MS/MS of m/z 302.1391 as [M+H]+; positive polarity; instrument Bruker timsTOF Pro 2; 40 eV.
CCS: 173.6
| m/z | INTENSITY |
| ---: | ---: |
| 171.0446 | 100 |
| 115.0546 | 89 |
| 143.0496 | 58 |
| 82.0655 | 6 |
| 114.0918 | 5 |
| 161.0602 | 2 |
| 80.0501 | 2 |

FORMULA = C17H19NO4
GROUPS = amide, alcohol, methoxy, benzene ring, pyrrolidine, furan
SMILES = COC1CC(CO)N(C(=O)c2cccc(-c3ccoc3)c2)C1
